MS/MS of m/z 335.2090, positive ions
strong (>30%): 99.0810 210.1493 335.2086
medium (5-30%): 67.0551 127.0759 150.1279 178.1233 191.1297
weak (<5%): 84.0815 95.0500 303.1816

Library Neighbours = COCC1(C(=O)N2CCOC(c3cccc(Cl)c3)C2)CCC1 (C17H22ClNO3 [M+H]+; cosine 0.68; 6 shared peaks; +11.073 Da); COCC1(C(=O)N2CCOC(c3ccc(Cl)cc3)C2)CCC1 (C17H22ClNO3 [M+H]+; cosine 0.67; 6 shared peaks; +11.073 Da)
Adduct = [M+H]+
Formula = C17H26N4O3
Fragments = 210.1493 C12H20NO2+, 191.1297 C10H15N4+, 178.1233 C11H16NO+, 150.1279 C10H16N+, 127.0759 C7H11O2+, 99.0810 C6H11O+, 84.0815 C5H10N+, 67.0551 C5H7+
Diagnostic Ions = 84.0815 = tetrahydropyridinium (piperidine type)
Smiles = C(=O)(N1CCCC(n2ccc(C(=O)NC)n2)C1)C1(COC)CCC1
Name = 1-{1-[1-(methoxymethyl)cyclobutanecarbonyl]piperidin-3-yl}-N-methyl-1H-pyrazole-3-carboxamide
Instrument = Bruker timsTOF Pro 2
Collision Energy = 20 eV
Ccs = 177.7
